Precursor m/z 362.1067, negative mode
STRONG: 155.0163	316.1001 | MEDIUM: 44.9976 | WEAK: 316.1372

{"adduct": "[M+HCOO]-", "formula": "C17H19NO3S", "fragments": "316.1001 C17H18NO3S-", "smiles": "Cc1ccc(S(=O)(=O)CCCC(=O)Nc2ccccc2)cc1", "name": "N-phenyl-4-tosylbutanamide", "instrument": "Orbitrap ID-X", "collision_energy": "NCE 15"}
